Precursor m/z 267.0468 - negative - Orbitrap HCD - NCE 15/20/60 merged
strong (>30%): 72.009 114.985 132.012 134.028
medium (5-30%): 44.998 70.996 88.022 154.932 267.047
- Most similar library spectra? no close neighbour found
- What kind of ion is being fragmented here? [M-H]-
- Formula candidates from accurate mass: C9H9FN6OS (-0.7 ppm), C8H11ClF2N4O2 (+0.8 ppm), C8H16N2O4S2 (-4.0 ppm), C8H13FN2O5S (+4.3 ppm); 19 CHNOPSFCl formulas within 5 ppm
- Molecular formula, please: C8H16N2O4S2
- Main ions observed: 134.028 C4H8NO2S-; 132.012 C4H6NO2S-; 72.009 C2H2NO2-
- Which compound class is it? Amino acids, peptides, and analogues
- NPClassifier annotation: Amino acids and Peptides / Small peptides
- Detected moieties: carboxylic acid, primary amine
- Best-matching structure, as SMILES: NC(CCSSCCC(N)C(=O)O)C(=O)O
